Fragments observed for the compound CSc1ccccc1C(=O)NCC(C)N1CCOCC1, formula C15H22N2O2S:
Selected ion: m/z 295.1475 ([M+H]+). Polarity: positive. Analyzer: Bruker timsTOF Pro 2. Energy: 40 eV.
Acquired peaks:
**high [>30%]** 151.022 [C8H7OS+]
**mid [5-30%]** 123.027 [C7H7S+], 150.038 [C8H8NS+], 153.019, 208.080 [C11H14NOS+]
**low [<5%]** 128.107 [C7H14NO+], 134.007 [C7H4NS+]
